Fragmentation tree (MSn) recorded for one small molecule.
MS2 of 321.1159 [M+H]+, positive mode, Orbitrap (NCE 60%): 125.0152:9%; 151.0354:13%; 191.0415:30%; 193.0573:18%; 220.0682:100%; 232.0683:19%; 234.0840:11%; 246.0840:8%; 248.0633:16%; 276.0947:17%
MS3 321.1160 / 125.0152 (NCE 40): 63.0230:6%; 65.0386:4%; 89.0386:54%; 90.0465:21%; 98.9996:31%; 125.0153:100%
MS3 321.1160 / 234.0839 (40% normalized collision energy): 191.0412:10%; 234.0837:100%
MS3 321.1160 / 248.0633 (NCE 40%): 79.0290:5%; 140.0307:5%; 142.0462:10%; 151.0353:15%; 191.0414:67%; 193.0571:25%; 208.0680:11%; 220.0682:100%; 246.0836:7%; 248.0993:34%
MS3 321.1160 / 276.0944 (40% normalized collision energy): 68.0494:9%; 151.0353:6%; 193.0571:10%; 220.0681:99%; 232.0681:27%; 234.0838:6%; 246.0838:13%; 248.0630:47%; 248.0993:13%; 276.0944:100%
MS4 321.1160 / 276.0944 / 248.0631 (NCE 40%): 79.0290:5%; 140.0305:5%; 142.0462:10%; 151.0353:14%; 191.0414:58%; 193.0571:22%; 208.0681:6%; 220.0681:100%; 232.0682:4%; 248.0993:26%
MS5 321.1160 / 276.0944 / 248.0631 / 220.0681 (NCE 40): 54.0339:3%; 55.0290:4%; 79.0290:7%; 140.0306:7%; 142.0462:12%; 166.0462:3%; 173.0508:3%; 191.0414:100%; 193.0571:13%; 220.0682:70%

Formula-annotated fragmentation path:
C15H15F2N4O2+, minus C3H5NO2 gives C12H10F2N3+
C15H15F2N4O2+, minus C3H7NO gives C12H8F2N3O+
C15H15F2N4O2+, minus CH3NO gives C14H12F2N3O+, minus C2H4 gives C12H8F2N3O+, minus CO gives C11H8F2N3+
1. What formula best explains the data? C15H14F2N4O2
2. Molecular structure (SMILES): NC(=O)C1CN(c2ccc(-c3c(F)cccc3F)nn2)CCO1
